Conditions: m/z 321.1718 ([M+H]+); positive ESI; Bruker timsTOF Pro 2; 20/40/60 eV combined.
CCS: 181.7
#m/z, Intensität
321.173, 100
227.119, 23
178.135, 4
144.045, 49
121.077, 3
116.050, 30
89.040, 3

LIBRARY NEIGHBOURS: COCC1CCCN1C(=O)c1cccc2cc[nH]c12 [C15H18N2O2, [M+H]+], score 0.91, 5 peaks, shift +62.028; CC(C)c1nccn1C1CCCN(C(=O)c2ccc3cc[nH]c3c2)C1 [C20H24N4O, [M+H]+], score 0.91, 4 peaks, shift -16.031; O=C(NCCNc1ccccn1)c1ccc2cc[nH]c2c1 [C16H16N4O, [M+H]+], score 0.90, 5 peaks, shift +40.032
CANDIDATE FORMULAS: C16H29FOS2 (+0.4 ppm), C19H20N4O (+2.5 ppm), C15H28O5S (-3.8 ppm), C11H24N6O3S (+4.6 ppm), C15H26ClFN2O2 (-6.7 ppm); 30 CHNOPSFCl formulas within 10 ppm
FORMULA: C19H20N4O
PRECURSOR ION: C19H21N4O+
RDBE: 12
SMILES: CC1CN(C(=O)c2ccc3[nH]ccc3c2)CCN1c1ccncc1
